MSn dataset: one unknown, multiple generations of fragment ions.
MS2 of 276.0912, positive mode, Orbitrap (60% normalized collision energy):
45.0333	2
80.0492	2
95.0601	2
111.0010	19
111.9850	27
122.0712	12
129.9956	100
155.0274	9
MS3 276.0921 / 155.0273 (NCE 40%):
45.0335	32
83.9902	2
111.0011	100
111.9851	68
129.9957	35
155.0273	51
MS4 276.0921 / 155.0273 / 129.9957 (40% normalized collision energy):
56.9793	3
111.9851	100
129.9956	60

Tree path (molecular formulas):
C12H14N5OS+, minus C6H7N3 gives C6H7N2OS+
- Ionized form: [M+H]+
- Formula: C12H13N5OS
- Report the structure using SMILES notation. O=C(c1cscn1)N1CCN(c2ncccn2)CC1
